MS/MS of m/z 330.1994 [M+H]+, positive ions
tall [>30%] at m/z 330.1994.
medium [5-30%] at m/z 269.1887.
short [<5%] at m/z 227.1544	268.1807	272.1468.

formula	C19H27N3S
smiles	CCSC1=NC2(CCNCC2)N=C1c1ccc(C(C)(C)C)cc1
instrument	Orbitrap ID-X
collision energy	20% (normalized)
